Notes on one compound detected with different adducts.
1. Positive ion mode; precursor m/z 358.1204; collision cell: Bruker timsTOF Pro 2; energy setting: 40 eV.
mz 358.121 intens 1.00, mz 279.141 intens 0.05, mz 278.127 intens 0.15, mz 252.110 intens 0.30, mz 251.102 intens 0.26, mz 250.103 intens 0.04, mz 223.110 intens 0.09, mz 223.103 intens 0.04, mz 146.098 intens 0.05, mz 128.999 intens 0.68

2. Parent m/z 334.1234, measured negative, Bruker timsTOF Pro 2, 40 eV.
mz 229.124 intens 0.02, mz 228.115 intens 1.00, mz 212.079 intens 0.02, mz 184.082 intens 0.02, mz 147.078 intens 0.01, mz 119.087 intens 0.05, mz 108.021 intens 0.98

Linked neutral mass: 335.1312 from 358.1204 as [M+Na]+, 335.1307 from 334.1234 as [M-H]-
Question: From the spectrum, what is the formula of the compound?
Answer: C16H21N3O3S
Question: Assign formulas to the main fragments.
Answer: from the [M-H]- precursor, 228.115 C13H14N3O-; 119.087 C9H11-; 108.021 C4H2N3O-
Question: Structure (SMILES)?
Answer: CC(C)c1ccc(C(=O)Nc2ccn(CCS(C)(=O)=O)n2)cc1
